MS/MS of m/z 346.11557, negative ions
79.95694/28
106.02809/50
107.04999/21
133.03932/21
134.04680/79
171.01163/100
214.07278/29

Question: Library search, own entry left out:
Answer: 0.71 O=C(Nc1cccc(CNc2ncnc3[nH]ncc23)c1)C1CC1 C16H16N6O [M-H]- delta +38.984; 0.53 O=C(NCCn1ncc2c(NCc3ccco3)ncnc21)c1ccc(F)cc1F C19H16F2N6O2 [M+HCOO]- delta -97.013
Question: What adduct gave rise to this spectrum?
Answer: [M-H]-
Question: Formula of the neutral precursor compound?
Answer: C15H17N5O5
Question: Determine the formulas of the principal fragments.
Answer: 214.07278 C10H8N5O-; 134.04680 C5H4N5-; 133.03932 C5H3N5-
Question: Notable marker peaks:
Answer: 134.04680 = deprotonated adenine
Question: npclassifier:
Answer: Alkaloids; Pseudoalkaloids; Purine alkaloids
Question: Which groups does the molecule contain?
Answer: alcohol; furan; imidazole; pyrimidine
Question: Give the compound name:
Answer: Kinetin riboside
Question: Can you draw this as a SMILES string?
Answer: OCC1OC(n2cnc3c(NCc4ccco4)ncnc32)C(O)C1O
Question: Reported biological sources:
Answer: Cocos nucifera
Question: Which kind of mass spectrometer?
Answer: Orbitrap ID-X
Question: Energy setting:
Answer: NCE 60%
